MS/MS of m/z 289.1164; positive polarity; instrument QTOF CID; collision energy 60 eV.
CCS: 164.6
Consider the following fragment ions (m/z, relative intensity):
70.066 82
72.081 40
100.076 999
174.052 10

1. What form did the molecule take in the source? [M+H]+
2. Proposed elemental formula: C13H15F3N2O2
3. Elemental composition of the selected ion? C13H16F3N2O2+
4. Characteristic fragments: 100.076 = methylene-morpholinium
5. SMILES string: O=C(CN1CCOCC1)Nc1cccc(C(F)(F)F)c1
6. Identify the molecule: 2-(morpholin-4-yl)-N-[3-(trifluoromethyl)phenyl]acetamide
